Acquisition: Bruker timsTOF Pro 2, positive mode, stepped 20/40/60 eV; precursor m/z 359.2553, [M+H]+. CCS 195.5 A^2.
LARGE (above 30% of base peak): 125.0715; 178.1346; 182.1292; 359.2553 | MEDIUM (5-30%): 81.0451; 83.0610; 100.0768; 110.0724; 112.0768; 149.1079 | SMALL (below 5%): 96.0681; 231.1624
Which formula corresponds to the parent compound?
C19H30N6O
Formula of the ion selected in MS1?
C19H31N6O+
Fragment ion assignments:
182.1292 C9H16N3O+; 178.1346 C10H16N3+; 149.1079 C9H13N2+; 125.0715 C6H9N2O+; 110.0724 C5H8N3+; 100.0768 C5H10NO+; 83.0610 C4H7N2+; 81.0451 C4H5N2+
Which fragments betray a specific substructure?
100.0768 = methylene-morpholinium
Structure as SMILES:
CN1CCOC(CNCc2ccnn2C2CCCC2)C1c1cncn1C
